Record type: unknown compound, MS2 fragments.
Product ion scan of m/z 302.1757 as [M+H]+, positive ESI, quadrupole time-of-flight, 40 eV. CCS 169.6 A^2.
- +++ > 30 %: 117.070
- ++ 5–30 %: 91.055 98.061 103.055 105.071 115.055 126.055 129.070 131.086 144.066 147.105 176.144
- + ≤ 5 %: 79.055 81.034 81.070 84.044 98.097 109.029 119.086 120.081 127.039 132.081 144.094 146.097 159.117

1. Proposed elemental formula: C18H23NO3
2. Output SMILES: CC(C)(c1ccccc1)C1(NC(=O)CC2COC(=O)C2)CC1
